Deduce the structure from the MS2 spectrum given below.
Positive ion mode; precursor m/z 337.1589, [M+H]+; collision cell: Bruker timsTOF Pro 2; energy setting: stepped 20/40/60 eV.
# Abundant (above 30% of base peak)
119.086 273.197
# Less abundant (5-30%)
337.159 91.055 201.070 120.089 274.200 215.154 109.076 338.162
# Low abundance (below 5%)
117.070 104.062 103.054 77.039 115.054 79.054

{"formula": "C17H24N2O3S", "groups": "methoxy; benzene ring; imidazole", "smiles": "COCCn1c(S(=O)(=O)Cc2cc(C)cc(C)c2)nc(C)c1C"}
